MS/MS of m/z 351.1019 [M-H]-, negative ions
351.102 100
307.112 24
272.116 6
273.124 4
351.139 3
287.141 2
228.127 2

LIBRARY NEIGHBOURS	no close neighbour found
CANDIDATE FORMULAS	C16H20N2O5S (-0.3 ppm), C10H19F3N2O8 (-0.5 ppm), C12H24F3O4PS (+1.9 ppm), C24H16O3 (-2.2 ppm), C13H18F2N2O7 (+2.8 ppm); 55 CHNOPSFCl formulas within 5 ppm
FORMULA	C16H20N2O5S
RDBE	8
SMILES	CS(=O)(=O)N1CCc2cc(C(=O)N3CCCC(C(=O)O)C3)ccc21
INSTRUMENT	Orbitrap ID-X
COLLISION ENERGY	20% (normalized)
